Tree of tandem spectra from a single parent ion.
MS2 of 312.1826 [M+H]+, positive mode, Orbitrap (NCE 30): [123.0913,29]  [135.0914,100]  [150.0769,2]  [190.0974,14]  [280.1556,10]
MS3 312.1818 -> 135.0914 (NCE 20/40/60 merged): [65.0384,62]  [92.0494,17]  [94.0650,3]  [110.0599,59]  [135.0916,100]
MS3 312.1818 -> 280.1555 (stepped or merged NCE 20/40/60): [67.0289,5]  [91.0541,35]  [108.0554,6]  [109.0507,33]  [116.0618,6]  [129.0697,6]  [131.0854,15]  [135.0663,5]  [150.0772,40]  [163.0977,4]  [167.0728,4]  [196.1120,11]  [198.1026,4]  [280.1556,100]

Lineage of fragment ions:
C17H22N5O+ -(C9H11N3O)-> C8H11N2+
C17H22N5O+ -(CH4O)-> C16H18N5+
Write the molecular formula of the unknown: C17H21N5O
What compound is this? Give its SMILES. O=C(NCc1cccnc1N(C)C)c1ncnc2c1CCCC2
